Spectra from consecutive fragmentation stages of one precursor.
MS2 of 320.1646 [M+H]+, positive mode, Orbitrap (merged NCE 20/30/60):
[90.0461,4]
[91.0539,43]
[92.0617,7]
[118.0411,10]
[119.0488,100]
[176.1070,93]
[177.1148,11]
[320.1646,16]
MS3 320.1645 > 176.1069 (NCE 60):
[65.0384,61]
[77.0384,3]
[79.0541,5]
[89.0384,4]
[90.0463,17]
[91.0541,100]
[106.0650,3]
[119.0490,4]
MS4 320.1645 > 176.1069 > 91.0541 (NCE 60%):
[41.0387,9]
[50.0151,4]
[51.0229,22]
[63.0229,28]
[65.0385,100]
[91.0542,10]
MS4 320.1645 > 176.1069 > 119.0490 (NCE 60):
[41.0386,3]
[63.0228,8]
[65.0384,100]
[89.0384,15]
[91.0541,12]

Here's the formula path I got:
C21H22NO2+ -(C10H8O)-> C11H14NO+ -(C4H7NO)-> C7H7+
C21H22NO2+ -(C10H8O)-> C11H14NO+ -(C3H7N)-> C8H7O+
Question: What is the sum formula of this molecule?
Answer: C21H21NO2
Question: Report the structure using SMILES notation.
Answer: CCCNC(=O)c1cccc(COc2ccc3ccccc3c2)c1
